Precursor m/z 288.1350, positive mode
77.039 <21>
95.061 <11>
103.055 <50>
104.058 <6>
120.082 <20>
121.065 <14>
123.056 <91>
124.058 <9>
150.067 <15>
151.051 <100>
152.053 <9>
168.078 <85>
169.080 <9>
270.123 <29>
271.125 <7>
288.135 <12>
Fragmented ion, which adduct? [M+H]+. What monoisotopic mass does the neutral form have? 287.1270. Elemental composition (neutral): C15H17N3O3. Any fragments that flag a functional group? 77.039 = phenyl. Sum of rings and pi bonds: 9. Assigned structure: Cc1nc(C(=O)NC(CO)c2ccccc2)c(=O)[nH]c1C. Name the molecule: N-(2-hydroxy-1-phenylethyl)-5,6-dimethyl-3-oxo-3,4-dihydropyrazine-2-carboxamide. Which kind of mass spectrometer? Bruker timsTOF Pro 2. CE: 20/40/60 eV combined. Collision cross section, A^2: 168.9.
